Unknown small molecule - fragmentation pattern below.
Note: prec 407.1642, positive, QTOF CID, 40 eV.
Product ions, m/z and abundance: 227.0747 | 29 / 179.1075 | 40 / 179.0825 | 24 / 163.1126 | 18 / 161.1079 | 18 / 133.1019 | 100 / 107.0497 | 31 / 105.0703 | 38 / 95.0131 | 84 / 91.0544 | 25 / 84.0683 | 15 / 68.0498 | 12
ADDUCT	[M+H]+
FORMULA	C20H26N2O5S
SMILES	COc1ccc(S(=O)(=O)N2CCN(C(=O)c3ccco3)CC2)cc1C(C)(C)C
